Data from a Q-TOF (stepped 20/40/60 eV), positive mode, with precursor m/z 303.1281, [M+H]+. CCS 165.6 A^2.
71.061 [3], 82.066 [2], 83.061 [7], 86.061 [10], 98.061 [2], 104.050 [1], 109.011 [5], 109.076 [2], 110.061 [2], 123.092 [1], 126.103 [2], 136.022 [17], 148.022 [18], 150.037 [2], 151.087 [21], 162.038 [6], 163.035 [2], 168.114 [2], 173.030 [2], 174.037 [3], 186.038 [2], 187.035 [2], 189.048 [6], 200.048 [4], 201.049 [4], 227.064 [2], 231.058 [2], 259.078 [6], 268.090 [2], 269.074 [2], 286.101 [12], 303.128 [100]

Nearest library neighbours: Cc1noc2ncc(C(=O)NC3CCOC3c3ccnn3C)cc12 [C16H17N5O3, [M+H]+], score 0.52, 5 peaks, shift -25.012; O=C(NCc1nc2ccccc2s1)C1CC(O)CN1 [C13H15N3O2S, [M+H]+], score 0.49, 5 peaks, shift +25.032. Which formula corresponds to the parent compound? C15H18N4OS. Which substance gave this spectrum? 5-[(1,3-benzothiazol-2-yl)methyl]-2,5,8-triazaspiro[3.6]decan-9-one. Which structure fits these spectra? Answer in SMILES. O=C1CC2(CNC2)N(Cc2nc3ccccc3s2)CCN1.
